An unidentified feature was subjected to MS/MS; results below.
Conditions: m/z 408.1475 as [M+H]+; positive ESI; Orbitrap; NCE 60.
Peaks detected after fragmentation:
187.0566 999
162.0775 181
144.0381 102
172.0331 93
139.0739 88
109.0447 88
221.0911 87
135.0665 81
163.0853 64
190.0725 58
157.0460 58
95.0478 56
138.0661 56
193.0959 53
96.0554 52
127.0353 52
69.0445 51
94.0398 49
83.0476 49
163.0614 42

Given [M+H]+, one obtains M = 408.1475 - 1.0073 = 407.1402 Da.
5 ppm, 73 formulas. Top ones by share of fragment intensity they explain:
C16H21F4N5OS -0.2 ppm, 100%
C18H19F2N5O4 -0.7 ppm, 100%
C13H20ClF2N9O2 +1.4 ppm, 100%
C12H20F2N9O3P +1.8 ppm, 100%
Candidate C18H19F2N5O4 preferred (-0.7 ppm, RDBE 11); candidates such as C16H21F4N5OS achieve the same coverage only with more heteroatom kinds.
Key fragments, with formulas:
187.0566 C9H9F2O2+, loss of C9H11N5O2
172.0331 C8H6F2O2+, loss of C10H14N5O2
162.0775 C7H8N5+, loss of C11H12F2O4
144.0381 C7H6F2O+, loss of C11H14N5O3
109.0447 C7H6F+, loss of C11H14FN5O4; fluorobenzyl
The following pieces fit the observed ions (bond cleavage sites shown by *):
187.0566 *Cc1c(F)c(OC)cc(OC)c1F
172.0331 *c1c(F)c(OC)cc(OC)c1F
162.0775 *c1cnc(Nc2cnn(*)c2)nc1
Record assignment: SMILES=COc1cc(OC)c(F)c(COc2cnc(Nc3cnn(CCO)c3)nc2)c1F; formula=C18H19F2N5O4
